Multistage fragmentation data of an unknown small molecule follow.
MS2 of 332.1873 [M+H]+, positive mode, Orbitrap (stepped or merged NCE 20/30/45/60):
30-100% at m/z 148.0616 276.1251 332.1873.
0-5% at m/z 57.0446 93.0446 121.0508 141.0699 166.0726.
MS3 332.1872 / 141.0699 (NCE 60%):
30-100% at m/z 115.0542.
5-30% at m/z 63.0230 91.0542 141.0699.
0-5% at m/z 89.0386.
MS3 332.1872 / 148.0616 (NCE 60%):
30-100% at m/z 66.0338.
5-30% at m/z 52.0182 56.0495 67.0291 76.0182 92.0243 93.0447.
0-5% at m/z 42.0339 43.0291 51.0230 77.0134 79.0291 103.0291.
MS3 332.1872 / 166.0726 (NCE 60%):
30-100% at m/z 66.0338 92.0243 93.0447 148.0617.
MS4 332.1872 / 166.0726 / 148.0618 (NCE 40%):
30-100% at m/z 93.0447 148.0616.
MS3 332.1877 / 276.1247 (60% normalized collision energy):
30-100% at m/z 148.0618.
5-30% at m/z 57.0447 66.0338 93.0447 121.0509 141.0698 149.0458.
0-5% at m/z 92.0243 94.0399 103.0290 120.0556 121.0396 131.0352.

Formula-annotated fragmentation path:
C20H22N5+, minus C9H13N5 gives C11H9+
C20H22N5+, minus C14H16 gives C6H6N5+
C20H22N5+, minus C4H8 gives C16H14N5+
Anyone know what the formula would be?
C20H21N5
Connectivity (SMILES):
CC(C)(C)n1nc(Cc2cccc3ccccc23)c2c(N)ncnc21
